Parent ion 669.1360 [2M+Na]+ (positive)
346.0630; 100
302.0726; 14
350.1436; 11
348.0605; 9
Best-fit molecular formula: C17H13N3O2S
Major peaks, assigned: 302.0726 C16H13N3NaS+
What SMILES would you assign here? Cn1cc(-c2nc(C(=O)OCC#Cc3ccccc3)cs2)cn1
MS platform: Bruker timsTOF Pro 2
Collision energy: 40 eV
CCS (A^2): 257.1
